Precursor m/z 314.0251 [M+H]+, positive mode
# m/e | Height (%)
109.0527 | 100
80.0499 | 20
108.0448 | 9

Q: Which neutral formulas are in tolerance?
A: C13H12ClNO4S (+0.9 ppm), C10H11Cl2F2N3O2 (-5.8 ppm), C10H9FN5O2PS (-6.5 ppm), C11H11ClF3NO2S (+8.7 ppm); 74 CHNOPSFCl formulas within 10 ppm
Q: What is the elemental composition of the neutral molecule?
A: C13H12ClNO4S
Q: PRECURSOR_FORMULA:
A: C13H13ClNO4S+
Q: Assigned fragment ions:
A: 109.0527 C6H7NO+; 108.0448 C6H6NO+; 80.0499 C5H6N+
Q: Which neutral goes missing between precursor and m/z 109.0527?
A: C7H6ClO3S
Q: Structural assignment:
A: COc1ccc(Cl)cc1S(=O)(=O)Nc1ccccc1O
Q: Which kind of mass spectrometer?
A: Bruker timsTOF Pro 2
Q: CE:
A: 60 eV
Q: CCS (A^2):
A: 163.6
